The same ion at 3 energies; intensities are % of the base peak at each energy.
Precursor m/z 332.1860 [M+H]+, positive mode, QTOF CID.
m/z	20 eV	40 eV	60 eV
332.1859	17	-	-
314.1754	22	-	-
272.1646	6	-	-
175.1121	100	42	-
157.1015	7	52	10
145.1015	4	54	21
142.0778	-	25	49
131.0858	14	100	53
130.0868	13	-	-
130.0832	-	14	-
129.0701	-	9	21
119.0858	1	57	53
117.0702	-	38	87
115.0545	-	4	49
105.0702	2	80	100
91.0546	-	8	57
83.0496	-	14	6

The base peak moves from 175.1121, C12H15O+, at the lowest energy to 105.0702, C8H9+, at the highest.
Fragments: 314.1754 C19H24NO3+, 175.1121 C12H15O+, 157.1015 C12H13+, 145.1015 C11H13+, 142.0778 C11H10+, 131.0858 C10H11+, 130.0868 C6H12NO2+, 129.0701 C10H9+
Formula: C19H25NO4
Smiles: Cc1ccccc1C1(C(=O)N2CCCC2CC(=O)O)CCOCC1
